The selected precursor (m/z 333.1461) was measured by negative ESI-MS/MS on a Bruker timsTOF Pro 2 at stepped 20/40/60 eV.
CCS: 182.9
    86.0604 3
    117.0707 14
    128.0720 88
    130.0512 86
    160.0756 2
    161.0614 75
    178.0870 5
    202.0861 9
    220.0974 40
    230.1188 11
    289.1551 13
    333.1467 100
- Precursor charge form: [M-H]-
- Neutral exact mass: 334.1529
- State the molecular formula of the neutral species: C17H22N2O5
- Fragmentation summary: 220.0974 C12H14NO3-; 130.0512 C5H8NO3-; 128.0720 C6H10NO2-
- How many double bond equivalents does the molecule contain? 8
- Deduced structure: c1(C(CC(=O)N2CCOCC2C(=O)O)NC(C)=O)ccc(C)cc1
